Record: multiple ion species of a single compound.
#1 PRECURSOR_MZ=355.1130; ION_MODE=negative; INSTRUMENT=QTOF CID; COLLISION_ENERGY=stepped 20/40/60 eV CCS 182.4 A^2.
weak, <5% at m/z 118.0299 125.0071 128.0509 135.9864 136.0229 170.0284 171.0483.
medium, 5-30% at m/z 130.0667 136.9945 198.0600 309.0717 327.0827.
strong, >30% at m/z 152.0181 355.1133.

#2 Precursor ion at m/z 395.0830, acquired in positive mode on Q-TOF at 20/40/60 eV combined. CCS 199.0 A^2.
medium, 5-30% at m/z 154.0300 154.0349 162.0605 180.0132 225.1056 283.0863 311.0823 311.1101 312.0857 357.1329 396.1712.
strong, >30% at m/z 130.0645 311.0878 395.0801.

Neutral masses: 356.1203 from 355.1130 as [M-H]-, 356.1198 from 395.0830 as [M+K]+.
FORMULA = C19H20N2O3S
FRAGMENTS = from the [M+K]+ precursor, 130.0645 C9H8N+
SMILES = c1(CC(=O)Nc2sc(CC)cc2C(=O)OCC)c[nH]c2ccccc12
